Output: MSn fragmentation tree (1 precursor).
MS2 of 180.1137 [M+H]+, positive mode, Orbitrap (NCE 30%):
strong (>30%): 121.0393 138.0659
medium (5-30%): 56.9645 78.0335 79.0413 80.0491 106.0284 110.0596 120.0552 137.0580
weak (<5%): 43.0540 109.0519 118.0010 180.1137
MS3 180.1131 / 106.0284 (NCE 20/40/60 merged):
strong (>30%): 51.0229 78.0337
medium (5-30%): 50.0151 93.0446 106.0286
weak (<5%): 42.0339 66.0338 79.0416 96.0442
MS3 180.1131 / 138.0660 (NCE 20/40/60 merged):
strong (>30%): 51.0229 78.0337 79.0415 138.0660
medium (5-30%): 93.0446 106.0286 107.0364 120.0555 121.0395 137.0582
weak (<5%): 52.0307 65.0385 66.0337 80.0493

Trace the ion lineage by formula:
C9H14N3O+, minus C3H10N2 gives C6H4NO+
C9H14N3O+, minus C3H6 gives C6H8N3O+
{"formula": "C9H13N3O", "smiles": "CC(C)NNC(=O)c1ccncc1", "name": "iproniazid"}
